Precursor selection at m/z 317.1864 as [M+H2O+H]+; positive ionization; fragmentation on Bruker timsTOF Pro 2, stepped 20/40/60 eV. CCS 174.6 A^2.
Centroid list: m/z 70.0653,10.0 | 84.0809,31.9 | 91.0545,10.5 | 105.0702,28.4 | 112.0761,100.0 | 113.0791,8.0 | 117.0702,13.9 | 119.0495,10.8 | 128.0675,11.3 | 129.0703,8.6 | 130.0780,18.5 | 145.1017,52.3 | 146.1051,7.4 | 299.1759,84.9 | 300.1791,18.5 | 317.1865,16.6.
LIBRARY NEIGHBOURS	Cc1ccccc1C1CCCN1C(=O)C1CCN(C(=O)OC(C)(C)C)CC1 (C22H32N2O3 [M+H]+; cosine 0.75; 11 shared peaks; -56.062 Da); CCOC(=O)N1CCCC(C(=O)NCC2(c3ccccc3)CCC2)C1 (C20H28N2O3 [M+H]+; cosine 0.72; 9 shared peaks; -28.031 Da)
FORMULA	C18H22N2O2
GROUPS	amide; benzene ring
SMILES	CC(=O)NCCC(=O)NC(C)Cc1ccc2ccccc2c1
NAME	3-acetamido-N-[1-(naphthalen-2-yl)propan-2-yl]propanamide
